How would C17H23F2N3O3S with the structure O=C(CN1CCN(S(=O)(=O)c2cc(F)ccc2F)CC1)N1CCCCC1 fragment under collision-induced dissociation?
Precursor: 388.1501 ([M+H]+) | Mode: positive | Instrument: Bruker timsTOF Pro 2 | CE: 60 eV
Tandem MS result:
# mass  abundance
97.0768  1.00
275.0673  0.70
83.0613  0.29
82.0533  0.09
70.0660  0.07
176.9826  0.06
68.0504  0.06
99.0916  0.06
96.0691  0.05
113.0203  0.04
160.9877  0.02
127.0359  0.02
